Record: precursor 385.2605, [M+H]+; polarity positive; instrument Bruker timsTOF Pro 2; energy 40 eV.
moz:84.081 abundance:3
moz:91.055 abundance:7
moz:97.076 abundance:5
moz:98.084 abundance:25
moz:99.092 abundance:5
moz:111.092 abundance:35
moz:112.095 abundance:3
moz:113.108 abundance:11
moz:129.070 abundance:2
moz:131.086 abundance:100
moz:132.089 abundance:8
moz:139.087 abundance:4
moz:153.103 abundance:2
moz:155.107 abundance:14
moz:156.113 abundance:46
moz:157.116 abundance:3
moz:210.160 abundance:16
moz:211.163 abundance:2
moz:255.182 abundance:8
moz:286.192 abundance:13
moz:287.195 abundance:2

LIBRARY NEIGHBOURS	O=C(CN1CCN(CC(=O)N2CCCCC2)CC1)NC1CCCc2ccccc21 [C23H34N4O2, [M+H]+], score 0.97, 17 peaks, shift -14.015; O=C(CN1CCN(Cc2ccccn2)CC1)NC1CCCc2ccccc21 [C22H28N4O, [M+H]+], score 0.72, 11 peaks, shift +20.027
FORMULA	C22H32N4O2
FRAGMENTS	210.160 C11H20N3O+, 156.113 C7H14N3O+, 131.086 C10H11+, 111.092 C6H11N2+, 98.084 C5H10N2+
DIAGNOSTIC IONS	91.055 = benzyl/tropylium
RDBE	9
SMILES	C1CN(CC(=O)NC2CCCc3ccccc32)CCN1CC(=O)N1CCCC1
NAME	2-{4-[2-oxo-2-(pyrrolidin-1-yl)ethyl]piperazin-1-yl}-N-(1,2,3,4-tetrahydronaphthalen-1-yl)acetamide
